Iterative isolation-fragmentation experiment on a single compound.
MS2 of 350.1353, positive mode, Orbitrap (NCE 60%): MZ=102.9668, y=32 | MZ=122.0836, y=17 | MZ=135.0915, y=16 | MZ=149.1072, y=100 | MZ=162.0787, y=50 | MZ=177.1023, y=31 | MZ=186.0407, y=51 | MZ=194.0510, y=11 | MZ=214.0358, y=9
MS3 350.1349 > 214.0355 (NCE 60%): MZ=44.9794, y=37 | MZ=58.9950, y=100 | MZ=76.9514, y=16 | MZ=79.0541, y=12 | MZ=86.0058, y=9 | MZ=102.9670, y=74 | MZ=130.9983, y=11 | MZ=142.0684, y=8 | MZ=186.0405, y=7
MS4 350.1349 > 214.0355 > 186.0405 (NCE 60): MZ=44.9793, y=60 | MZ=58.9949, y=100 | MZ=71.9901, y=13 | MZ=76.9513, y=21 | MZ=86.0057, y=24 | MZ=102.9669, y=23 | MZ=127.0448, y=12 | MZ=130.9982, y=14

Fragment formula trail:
C17H24N3OS2+ -(C8H12N2)-> C9H12NOS2+ -(CO)-> C8H12NS2+
Which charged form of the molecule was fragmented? [M+H]+. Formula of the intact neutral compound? C17H23N3OS2. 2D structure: CN(C)c1ccc(NC(=O)CSc2nc(C(C)(C)C)cs2)cc1.
